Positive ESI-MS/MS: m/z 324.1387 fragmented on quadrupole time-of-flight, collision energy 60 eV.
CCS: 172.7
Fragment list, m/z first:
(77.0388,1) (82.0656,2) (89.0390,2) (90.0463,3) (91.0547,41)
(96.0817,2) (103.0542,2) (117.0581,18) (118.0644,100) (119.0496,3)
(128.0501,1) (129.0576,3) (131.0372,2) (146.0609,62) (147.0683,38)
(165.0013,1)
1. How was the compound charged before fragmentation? [M+H]+
2. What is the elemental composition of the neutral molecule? C15H21N3O3S
3. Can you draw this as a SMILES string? CC1CC(N)CCN1S(=O)(=O)c1ccc2c(c1)C(=O)NCC2
